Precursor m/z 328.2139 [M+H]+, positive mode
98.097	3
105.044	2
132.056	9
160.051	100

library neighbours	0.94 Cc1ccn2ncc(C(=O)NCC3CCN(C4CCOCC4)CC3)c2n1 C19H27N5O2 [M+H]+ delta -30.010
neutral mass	327.2059
candidate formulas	C10H27ClFN9 (+1.3 ppm), C18H25N5O (+2.2 ppm), C17H30ClN3O (-3.4 ppm), C13H25F4N5 (+6.2 ppm), C13H31FN3O3P (-6.4 ppm); 17 CHNOPSFCl formulas within 10 ppm
formula	C18H25N5O
smiles	Cc1[nH]nc2ncc(C(=O)N3CCC(CN4CCCC4)CC3)cc12
instrument	Bruker timsTOF Pro 2
collision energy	40 eV
ccs	182.6
